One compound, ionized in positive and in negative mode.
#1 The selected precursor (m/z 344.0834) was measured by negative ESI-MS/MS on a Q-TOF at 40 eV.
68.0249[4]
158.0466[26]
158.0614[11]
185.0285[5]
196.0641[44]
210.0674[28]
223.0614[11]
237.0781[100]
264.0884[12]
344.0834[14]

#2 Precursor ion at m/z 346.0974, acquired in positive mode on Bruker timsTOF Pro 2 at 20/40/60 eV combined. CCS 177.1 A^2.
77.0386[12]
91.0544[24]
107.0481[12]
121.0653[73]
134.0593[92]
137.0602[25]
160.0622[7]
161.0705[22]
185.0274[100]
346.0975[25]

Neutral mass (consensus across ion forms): 345.0907 from 344.0834 as [M-H]-; 345.0901 from 346.0974 as [M+H]+
Composition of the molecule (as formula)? C15H15N5O3S
Label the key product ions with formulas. from the [M-H]- precursor, 185.0285 C8H9O3S-, 158.0466 C7H4N5-, 68.0249 C2H2N3-
Q: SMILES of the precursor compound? COc1ccc(S(=O)(=O)Nc2cccnc2-n2cncn2)c(C)c1
